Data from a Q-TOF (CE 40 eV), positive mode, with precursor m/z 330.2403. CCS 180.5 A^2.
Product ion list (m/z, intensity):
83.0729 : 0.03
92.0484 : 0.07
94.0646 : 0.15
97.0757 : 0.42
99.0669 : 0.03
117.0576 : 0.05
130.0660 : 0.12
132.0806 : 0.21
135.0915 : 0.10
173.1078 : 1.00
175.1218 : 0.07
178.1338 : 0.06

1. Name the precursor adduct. [M+H]+
2. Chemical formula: C17H27N7
3. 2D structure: CCCn1nnnc1CN(C)CC1CCN(C)C1c1cccnc1
